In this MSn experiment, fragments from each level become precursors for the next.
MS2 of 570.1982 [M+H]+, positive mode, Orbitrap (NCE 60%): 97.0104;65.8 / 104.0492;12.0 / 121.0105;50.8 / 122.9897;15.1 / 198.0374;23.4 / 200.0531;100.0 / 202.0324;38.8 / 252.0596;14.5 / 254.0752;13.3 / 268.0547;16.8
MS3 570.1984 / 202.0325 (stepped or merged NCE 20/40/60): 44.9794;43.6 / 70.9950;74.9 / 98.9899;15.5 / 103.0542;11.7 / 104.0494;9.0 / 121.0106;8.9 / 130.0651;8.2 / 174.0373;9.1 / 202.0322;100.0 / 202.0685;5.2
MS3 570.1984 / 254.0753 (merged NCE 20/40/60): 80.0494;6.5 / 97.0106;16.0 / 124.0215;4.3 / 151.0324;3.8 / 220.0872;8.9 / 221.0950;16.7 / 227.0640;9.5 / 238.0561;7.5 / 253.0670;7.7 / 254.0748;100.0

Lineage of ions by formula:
C31H32N5O2S2+, minus C20H24N4OS gives C11H8NOS+
C31H32N5O2S2+, minus C17H20N2O2S gives C14H12N3S+
Question: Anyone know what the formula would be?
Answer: C31H31N5O2S2
Question: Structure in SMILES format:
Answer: c1ccc(-c2nc3cc(CN4CCCC4)cnc3s2)c(NC(=O)c2nc(-c3ccccc3)sc2CCCOC)c1
